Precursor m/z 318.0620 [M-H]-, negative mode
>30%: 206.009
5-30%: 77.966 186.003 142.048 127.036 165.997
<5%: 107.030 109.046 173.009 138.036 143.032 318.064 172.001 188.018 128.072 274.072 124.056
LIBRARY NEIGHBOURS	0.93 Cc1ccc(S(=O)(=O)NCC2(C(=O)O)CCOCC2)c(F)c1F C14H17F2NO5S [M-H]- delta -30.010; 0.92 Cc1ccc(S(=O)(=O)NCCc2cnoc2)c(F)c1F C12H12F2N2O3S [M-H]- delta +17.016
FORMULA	C13H15F2NO4S
PRECURSOR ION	C13H14F2NO4S-
SMILES	Cc1ccc(S(=O)(=O)NC2CCC(C(=O)O)C2)c(F)c1F
INSTRUMENT	Bruker timsTOF Pro 2
COLLISION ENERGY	40 eV
CCS	167.1
